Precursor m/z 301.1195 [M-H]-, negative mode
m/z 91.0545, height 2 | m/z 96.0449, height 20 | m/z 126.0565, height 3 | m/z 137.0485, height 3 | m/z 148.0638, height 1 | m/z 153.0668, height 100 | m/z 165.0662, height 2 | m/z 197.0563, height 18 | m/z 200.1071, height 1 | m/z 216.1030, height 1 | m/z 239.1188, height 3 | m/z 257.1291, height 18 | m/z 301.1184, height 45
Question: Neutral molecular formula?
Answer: C16H18N2O4
Question: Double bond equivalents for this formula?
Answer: 9
Question: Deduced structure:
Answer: Cc1noc(C)c1C(=O)N(CCc1ccccc1)CC(=O)O
Question: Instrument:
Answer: Bruker timsTOF Pro 2
Question: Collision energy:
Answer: 20 eV
Question: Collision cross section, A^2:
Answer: 174.4
